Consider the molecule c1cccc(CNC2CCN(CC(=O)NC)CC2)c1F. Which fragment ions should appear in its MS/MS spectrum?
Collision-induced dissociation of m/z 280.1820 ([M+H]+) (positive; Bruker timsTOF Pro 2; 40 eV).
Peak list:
84.082, 21 "C5H10N+"; 96.082, 100 "C6H10N+"; 101.072, 19 "C4H9N2O+"; 109.046, 9 "C7H6F+"; 124.076, 11 "C7H10NO+"; 155.119, 5 "C8H15N2O+"; 178.103, 3 "C11H13FN+"
